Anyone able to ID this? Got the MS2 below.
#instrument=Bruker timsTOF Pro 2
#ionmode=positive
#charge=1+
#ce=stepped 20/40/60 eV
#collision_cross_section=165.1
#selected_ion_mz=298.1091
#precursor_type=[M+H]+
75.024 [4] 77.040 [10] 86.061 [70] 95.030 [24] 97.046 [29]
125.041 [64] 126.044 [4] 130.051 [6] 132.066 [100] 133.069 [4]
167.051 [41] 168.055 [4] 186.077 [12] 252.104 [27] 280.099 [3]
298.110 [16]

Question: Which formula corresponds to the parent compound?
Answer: C14H16FNO5
Question: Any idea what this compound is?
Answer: 4-[3-(2-fluorophenoxy)propanoyl]morpholine-3-carboxylic acid
Question: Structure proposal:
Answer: O=C(O)C1COCCN1C(=O)CCOc1ccccc1F
